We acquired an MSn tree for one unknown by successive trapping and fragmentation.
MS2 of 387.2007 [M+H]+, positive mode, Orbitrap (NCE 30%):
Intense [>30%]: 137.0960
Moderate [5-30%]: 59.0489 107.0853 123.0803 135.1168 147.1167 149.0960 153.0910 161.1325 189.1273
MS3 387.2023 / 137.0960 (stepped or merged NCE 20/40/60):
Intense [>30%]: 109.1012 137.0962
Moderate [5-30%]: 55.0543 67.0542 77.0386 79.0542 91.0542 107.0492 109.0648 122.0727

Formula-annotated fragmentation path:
C19H31O8+, minus C10H18O7 gives C9H13O+
- Best-fit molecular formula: C19H30O8
- Molecule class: Fatty Acyls / Fatty acyl glycosides
- Assign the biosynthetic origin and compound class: Terpenoids > Apocarotenoids
- Predicted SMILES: CC1=CC(=O)CC(C)(C)C1C=CC(CO)OC1OC(CO)C(O)C(O)C1O
- Where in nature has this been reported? Opuntia ficus-indica
